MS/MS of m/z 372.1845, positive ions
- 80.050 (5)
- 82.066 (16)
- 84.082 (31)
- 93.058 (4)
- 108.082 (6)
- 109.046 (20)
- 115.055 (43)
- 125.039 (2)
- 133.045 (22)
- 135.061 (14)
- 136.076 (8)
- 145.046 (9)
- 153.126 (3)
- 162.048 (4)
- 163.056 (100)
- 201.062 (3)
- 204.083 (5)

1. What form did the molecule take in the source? [M+H]+
2. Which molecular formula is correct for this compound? C19H22FN5O2
3. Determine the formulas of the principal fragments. 163.056 C10H8FO+, 133.045 C9H6F+, 84.082 C5H10N+
4. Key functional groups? amide, secondary amine, benzene ring, piperidine, furan, aryl fluoride
5. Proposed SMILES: Cc1c(CNC(=O)c2nnn(C3CCNCC3)c2C)oc2ccc(F)cc12
6. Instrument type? Bruker timsTOF Pro 2
7. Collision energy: 60 eV
8. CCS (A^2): 206.6
